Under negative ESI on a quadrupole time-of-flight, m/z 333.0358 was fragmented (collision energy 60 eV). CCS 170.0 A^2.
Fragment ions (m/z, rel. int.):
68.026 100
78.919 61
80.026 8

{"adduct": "[M-H]-", "formula": "C14H15BrN4O", "smiles": "O=C(Cn1cncn1)NC1(c2cccc(Br)c2)CCC1"}
